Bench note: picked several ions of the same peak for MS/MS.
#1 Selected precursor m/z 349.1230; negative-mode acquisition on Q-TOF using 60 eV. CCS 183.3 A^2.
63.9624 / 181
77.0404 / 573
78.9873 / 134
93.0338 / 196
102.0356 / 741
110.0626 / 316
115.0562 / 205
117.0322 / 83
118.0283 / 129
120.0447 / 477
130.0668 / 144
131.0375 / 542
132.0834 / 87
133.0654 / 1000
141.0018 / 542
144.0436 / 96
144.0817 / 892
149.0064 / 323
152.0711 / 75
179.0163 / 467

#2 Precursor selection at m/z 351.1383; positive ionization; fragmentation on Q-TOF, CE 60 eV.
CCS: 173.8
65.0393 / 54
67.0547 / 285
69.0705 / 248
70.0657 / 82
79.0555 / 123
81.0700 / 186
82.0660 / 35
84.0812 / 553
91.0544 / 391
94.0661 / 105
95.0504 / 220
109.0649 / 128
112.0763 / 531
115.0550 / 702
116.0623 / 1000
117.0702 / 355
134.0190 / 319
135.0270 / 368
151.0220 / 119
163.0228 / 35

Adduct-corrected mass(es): 350.1303 from 349.1230 as [M-H]-; 350.1310 from 351.1383 as [M+H]+.
Formula	C17H22N2O4S
Fragments	from the [M+H]+ precursor, 116.0623 C9H8+, 115.0550 C9H7+, 112.0763 C6H10NO+, 91.0544 C7H7+, 84.0812 C5H10N+
Smiles	O=C1CCCCC(CC(=O)NC2CCS(=O)(=O)c3ccccc32)N1
